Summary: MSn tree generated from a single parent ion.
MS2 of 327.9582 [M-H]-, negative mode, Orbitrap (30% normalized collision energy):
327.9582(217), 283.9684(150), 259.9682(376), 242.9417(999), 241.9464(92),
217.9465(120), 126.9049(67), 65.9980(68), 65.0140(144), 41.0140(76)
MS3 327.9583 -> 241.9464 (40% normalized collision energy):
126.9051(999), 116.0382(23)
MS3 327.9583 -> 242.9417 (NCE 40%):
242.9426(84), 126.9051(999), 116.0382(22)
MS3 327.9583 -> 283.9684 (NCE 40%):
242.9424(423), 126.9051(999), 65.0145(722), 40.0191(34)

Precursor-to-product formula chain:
C10H7IN3O2- -(CO2)-> C9H7IN3-
{"formula": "C10H8IN3O2", "smiles": "Nc1nc(Oc2ccc(I)cc2)cc(=O)[nH]1", "name": "2-amino-6-(4-iodophenoxy)-4-pyrimidinol"}
